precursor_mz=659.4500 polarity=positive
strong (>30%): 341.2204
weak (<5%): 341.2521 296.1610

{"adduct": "[2M+Na]+", "neutral_mass": "318.2307", "formula": "C19H30N2O2", "fragments": "341.2204 C19H30N2NaO2+", "rdbe": "6", "instrument": "Bruker timsTOF Pro 2", "collision_energy": "stepped 20/40/60 eV", "ccs": "257.9"}
